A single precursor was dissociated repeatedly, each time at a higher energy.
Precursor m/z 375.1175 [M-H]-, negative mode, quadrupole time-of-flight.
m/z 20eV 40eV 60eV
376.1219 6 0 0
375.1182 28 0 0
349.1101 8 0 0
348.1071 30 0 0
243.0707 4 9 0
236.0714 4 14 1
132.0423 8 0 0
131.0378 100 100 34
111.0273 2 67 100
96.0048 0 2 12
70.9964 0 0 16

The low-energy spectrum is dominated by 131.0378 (C8H5NO-), the high-energy spectrum by 111.0273 (C6H7S-).
1. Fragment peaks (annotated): 348.1071 C21H18NO2S-, 236.0714 C15H10NO2-, 131.0378 C8H5NO-, 111.0273 C6H7S-, 96.0048 C5H4S-
2. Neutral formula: C22H20N2O2S
3. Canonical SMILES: Cc1cc(C(=O)Nc2ccccc2COc2ccc(CC#N)cc2)sc1C
